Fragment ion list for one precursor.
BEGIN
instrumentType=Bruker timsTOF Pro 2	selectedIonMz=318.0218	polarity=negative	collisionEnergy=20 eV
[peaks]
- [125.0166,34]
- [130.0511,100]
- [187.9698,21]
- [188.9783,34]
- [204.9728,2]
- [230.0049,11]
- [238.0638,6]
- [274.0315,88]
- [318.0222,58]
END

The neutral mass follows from [M-H]- as 318.0218 + 1.0073 = 319.0291 Da.
78 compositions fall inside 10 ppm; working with C12H14ClNO5S (+3.0 ppm; RDBE 6).
Which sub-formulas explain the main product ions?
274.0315 C11H13ClNO3S-, loss of carbon dioxide (CO2)
230.0049 C9H9ClNO2S-, loss of C3H4O3
188.9783 C7H6ClO2S-, loss of C5H7NO3
187.9698 C7H5ClO2S-, loss of C5H8NO3
130.0511 C5H8NO3-, loss of C7H5ClO2S
125.0166 C7H6Cl-, loss of C5H7NO5S
Pieces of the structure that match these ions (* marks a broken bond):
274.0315 *C1COCCN1S(=O)(=O)Cc1ccccc1Cl
230.0049 *CCN(*)S(=O)(=O)Cc1ccccc1Cl
188.9783 *S(=O)(=O)Cc1ccccc1Cl
187.9698 *S(=O)(=O)Cc1ccccc1Cl
Candidate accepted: O=C(O)C1COCCN1S(=O)(=O)Cc1ccccc1Cl, C12H14ClNO5S.
